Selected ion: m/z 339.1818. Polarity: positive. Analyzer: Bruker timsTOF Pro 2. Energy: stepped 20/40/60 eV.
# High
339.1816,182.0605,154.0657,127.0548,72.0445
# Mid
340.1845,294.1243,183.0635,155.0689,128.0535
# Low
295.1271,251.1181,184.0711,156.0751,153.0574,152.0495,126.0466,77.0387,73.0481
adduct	[M+H]+
formula	C19H22N4O2
smiles	CN(C)C(=O)N1CCN(C(=O)c2cncc(-c3ccccc3)c2)CC1
